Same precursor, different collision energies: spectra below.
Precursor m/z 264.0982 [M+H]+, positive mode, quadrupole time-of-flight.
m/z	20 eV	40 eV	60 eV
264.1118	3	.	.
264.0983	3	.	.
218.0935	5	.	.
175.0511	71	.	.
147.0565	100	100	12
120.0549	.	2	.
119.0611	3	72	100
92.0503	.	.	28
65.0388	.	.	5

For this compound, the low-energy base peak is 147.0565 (C8H7N2O+) and the high-energy base peak is 119.0611 (C7H7N2+).
Q: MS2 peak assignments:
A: 175.0511 C9H7N2O2+, 147.0565 C8H7N2O+, 119.0611 C7H7N2+
Q: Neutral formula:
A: C12H13N3O4
Q: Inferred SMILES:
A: CC(NC(=O)Cn1c(=O)[nH]c2ccccc21)C(=O)O
